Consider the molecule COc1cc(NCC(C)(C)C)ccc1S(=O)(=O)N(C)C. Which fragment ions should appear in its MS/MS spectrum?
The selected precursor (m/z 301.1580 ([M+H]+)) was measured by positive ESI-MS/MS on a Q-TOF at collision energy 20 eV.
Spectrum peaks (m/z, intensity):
138.0557=0.08
162.1282=0.21 C11H16N+
186.0225=1.00 C7H8NO3S+
192.1390=0.27 C12H18NO+
208.1341=0.55
231.0804=0.34 C9H15N2O3S+
256.1011=0.95 C12H18NO3S+
301.1584=0.54 C14H25N2O3S+
CCS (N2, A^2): 179.6
